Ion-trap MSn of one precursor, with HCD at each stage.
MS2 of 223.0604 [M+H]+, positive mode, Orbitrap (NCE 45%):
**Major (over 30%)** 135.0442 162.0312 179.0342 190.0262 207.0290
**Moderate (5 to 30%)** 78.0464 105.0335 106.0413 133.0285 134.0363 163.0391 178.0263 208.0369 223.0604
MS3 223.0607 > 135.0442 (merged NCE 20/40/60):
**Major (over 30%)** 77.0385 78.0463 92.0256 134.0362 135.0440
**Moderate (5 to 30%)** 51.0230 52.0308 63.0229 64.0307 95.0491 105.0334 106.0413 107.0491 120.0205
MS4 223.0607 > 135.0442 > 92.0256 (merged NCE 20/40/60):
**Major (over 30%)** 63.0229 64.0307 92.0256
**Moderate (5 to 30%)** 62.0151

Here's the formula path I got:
C11H11O5+ -(C3H4O3)-> C8H7O2+ -(C2H3O)-> C6H4O+
Formula: C11H10O5
Class: Phenylpropanoids and polyketides > Coumarins and derivatives > Hydroxycoumarins
Np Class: Shikimates and Phenylpropanoids / Coumarins / Simple coumarins
Name: Isofraxidin
Smiles: COc1cc2ccc(=O)oc2c(OC)c1O
